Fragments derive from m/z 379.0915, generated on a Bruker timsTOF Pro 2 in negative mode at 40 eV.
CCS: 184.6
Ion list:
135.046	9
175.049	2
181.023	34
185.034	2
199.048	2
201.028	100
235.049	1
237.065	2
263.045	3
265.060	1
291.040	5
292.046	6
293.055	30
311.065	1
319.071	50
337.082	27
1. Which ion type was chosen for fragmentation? [M-H]-
2. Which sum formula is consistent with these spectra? C18H15F3N2O4
3. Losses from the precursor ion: C2H2O (ketene) to 337.082
4. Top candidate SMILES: CC(=O)Nc1ccc(C(F)(F)F)cc1NC(=O)c1cccc2c1OCCO2
